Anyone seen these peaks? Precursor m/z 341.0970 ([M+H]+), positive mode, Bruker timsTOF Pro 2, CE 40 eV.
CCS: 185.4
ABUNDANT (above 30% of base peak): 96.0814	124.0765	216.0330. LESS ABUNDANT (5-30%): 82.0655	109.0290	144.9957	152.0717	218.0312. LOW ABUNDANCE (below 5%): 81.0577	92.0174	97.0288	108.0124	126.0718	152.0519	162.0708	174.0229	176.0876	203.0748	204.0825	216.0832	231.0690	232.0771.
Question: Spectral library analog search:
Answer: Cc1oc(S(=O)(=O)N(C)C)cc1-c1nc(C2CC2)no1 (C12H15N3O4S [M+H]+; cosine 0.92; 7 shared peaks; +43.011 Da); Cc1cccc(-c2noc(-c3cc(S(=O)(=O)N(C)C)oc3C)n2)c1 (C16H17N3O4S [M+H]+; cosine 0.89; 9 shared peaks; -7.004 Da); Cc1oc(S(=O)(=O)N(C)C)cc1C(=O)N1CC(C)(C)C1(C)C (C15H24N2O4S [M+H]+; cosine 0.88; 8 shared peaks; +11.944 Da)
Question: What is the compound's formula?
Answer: C15H17FN2O4S
Question: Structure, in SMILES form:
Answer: Cc1cc(NC(=O)c2cc(S(=O)(=O)N(C)C)oc2C)ccc1F
